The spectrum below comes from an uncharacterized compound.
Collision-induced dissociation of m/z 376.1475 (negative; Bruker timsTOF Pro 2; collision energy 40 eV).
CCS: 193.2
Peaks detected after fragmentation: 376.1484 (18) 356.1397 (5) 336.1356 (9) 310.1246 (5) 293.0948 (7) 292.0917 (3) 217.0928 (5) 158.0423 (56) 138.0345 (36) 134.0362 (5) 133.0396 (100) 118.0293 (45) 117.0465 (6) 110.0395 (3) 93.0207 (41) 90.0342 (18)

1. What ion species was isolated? [M-H]-
2. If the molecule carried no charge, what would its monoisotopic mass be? 377.1551
3. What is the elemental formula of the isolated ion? C19H20F2N3O3-
4. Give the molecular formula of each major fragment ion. 356.1397 C19H19FN3O3-, 336.1356 C19H18N3O3-, 293.0948 C17H13N2O3-, 158.0423 C7H6F2NO-, 133.0396 C7H5N2O-, 118.0293 C7H4NO-, 93.0207 C5H3NO-, 90.0342 C6H4N-
5. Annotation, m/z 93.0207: C5H3NO-
6. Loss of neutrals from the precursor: FH (hydrogen fluoride) to 356.1397
7. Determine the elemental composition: C19H21F2N3O3
8. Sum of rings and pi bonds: 10
9. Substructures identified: amide, alcohol, aniline nitrogen, benzene ring, pyridine, piperidine
10. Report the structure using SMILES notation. O=C(Nc1ccccc1N1CCC(O)CC1)c1ccnc(OCC(F)F)c1
11. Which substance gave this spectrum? 2-(2,2-difluoroethoxy)-N-[2-(4-hydroxypiperidin-1-yl)phenyl]pyridine-4-carboxamide
